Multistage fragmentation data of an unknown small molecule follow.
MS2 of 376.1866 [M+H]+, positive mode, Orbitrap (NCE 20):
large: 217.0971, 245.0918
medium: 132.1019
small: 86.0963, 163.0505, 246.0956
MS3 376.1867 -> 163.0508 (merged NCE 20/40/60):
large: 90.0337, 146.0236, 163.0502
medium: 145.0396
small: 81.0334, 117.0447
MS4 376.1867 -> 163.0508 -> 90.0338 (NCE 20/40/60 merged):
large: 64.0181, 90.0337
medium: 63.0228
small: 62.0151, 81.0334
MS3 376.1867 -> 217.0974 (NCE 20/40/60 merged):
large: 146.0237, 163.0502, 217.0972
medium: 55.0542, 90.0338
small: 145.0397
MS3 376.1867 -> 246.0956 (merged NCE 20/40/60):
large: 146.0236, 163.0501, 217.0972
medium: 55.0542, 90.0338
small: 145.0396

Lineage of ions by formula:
C19H26N3O5+ -(C11H19NO3)-> C8H7N2O2+
C19H26N3O5+ -(C7H13NO3)-> C12H13N2O2+
{"formula": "C19H25N3O5", "smiles": "CC(C)CC(NC(=O)C(C(C)C)n1c(=O)[nH]c2ccccc2c1=O)C(=O)O", "name": "EiM07-17670"}
